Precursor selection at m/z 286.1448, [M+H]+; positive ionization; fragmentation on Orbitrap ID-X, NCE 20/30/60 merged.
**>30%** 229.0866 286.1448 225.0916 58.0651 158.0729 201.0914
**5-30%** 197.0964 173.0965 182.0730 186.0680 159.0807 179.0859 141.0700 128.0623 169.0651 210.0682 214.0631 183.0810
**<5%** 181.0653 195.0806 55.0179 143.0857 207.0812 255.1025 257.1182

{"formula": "C17H19NO3", "smiles": "COc1ccc2c3c1OC1CC(=O)C=CC31CCN(C)C2", "name": "Galanthaminone", "reported_from": "Ungernia victoris, Leucojum aestivum and 3 more"}
